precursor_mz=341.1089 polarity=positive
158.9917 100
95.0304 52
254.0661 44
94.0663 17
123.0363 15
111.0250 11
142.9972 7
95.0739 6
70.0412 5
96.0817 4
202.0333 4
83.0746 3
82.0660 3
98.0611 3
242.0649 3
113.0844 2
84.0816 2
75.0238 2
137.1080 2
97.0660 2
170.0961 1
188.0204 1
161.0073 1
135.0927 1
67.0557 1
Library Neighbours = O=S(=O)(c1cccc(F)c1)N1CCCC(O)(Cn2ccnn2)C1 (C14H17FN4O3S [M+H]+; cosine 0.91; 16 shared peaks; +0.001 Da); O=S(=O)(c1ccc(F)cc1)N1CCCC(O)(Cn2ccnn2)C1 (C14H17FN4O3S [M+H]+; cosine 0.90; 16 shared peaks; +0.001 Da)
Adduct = [M+H]+
Formula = C14H17FN4O3S
Precursor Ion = C14H18FN4O3S+
Fragments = 254.0661 C12H13FNO2S+; 158.9917 C6H4FO2S+; 142.9972 C6H4FOS+; 95.0304 C6H4F+; 70.0412 C2H4N3+
Diagnostic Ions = 84.0816 = tetrahydropyridinium (piperidine type)
Smiles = O=S(=O)(c1ccccc1F)N1CCCC(O)(Cn2ccnn2)C1
Name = 1-(2-fluorobenzenesulfonyl)-3-[(1H-1,2,3-triazol-1-yl)methyl]piperidin-3-ol
Instrument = Bruker timsTOF Pro 2
Collision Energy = 40 eV
Ccs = 171.8
